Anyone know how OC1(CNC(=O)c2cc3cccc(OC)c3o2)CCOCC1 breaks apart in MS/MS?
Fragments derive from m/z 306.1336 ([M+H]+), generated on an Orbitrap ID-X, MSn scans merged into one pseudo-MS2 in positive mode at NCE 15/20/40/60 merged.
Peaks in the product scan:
strong (>30%): 288.1232 [C16H18NO4+] 175.0390 [C10H7O3+] 97.0646 [C6H9O+] 258.1125 [C15H16NO3+]
medium (5-30%): 119.0490 [C8H7O+] 89.0384 [C7H5+] 117.0334 [C8H5O+] 192.0654 [C10H10NO3+] 69.0697 [C5H9+] 43.0178 [C2H3O+] 110.0600 [C6H8NO+] 79.0540 [C6H7+]
